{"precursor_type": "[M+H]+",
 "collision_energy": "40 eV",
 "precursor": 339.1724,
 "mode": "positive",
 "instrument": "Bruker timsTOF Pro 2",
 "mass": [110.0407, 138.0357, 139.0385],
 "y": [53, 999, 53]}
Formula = C17H23FN2O4
Precursor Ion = C17H24FN2O4+
Groups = carboxylic acid; amide; benzene ring; aryl fluoride
Smiles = c1(C(=O)NC(C(=O)O)C(C)C)ccc(NC(=O)CC(C)C)c(F)c1
